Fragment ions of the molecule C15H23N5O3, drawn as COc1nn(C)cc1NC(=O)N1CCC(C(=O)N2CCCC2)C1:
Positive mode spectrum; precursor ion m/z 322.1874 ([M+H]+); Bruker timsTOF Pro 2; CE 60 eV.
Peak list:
70.066 5 C4H8N+
72.082 3 C4H10N+
84.082 48 C5H10N+
98.061 100 C5H8NO+
126.067 12 C5H8N3O+
138.092 6 C8H12NO+
139.038 5
140.107 45 C8H14NO+
CCS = 251.6
